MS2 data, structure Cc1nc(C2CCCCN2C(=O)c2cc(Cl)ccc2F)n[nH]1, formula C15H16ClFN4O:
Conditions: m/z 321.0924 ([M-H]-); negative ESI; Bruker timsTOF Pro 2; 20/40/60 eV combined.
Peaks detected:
82.040[25]  151.008[31]  191.093[36]  210.055[21]  245.033[49]  246.031[38]  247.039[74]  273.091[154]  299.069[52]  301.086[999]
